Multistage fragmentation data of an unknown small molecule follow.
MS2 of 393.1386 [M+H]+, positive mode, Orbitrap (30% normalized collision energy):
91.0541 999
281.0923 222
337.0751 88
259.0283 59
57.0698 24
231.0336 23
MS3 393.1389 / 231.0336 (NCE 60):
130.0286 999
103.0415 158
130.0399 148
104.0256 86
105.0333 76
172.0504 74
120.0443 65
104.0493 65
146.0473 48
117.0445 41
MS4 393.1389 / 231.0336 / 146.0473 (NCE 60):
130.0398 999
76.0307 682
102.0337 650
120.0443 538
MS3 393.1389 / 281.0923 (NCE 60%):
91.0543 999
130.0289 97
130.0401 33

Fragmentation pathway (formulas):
C21H21N4O2S+, minus C11H14O gives C10H7N4OS+, minus C2HN2S gives C8H6N2O+
{"formula": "C21H20N4O2S", "smiles": "CCC(C)Sc1nnc(-c2nn(Cc3ccccc3)c(=O)c3ccccc23)o1"}
